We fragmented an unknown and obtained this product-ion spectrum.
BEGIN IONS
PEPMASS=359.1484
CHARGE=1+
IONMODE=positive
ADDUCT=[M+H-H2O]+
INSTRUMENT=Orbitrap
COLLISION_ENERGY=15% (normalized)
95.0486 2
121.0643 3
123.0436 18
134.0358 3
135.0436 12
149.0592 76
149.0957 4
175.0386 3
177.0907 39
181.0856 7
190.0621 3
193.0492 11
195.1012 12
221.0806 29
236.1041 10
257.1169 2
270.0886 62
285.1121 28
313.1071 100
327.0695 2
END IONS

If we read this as [M+H-H2O]+, the neutral should be 359.1484 + 17.0033 = 376.1517 Da.
Exam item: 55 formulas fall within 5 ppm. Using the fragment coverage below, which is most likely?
C18H26F2O4S -0.8 ppm, 99%
C20H24O7 -1.4 ppm, 100%
C14H25N4O6P +1.4 ppm, 100%
C13H21FN6O6 +2.7 ppm, 100%
C13H24N6O5S -3.2 ppm, 100%
Equal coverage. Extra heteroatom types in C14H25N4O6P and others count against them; C20H24O7 stands (-1.4 ppm, RDBE 9).
Candidate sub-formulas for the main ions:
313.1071 C18H17O5+, loss of ethanol (C2H6O)
270.0886 C16H14O4+, loss of C4H9O2
221.0806 C12H13O4+, loss of C8H10O2
177.0907 C11H13O2+, loss of C9H10O4
149.0592 C9H9O2+, loss of C11H14O4
Fragments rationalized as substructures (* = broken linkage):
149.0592 *C(*)c1ccc(OC)c(OC)c1
ID: CCOC(=O)C(Oc1ccccc1OC)C(O)c1ccc(OC)c(OC)c1  FORMULA: C20H24O7
